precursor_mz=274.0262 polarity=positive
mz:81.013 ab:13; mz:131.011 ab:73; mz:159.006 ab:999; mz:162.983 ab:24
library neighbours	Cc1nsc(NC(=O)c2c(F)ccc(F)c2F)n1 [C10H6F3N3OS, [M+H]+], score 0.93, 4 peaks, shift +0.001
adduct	[M+H]+
neutral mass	273.0184
formula	C10H6F3N3OS
precursor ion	C10H7F3N3OS+
rdbe	8
groups	amide, benzene ring, aryl fluoride
smiles	Cc1nsc(NC(=O)c2c(F)cc(F)cc2F)n1
instrument	Bruker timsTOF Pro 2
collision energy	40 eV
ccs	149.5
